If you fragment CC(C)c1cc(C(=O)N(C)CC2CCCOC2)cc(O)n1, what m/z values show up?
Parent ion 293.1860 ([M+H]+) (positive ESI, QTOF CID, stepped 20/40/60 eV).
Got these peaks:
big peaks, over 30%	293.187 [C16H25N2O3+], 164.071 [C9H10NO2+]
mid-size peaks, 5 to 30%	136.076 [C8H10NO+], 91.055, 93.070 [C7H9+], 77.039, 108.081 [C7H10N+]
small peaks, up to 5%	195.113 [C10H15N2O2+], 93.058 [C6H7N+], 207.113 [C11H15N2O2+], 95.050 [C6H7O+], 81.070 [C6H9+], 67.055 [C5H7+]
Collision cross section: 172.3
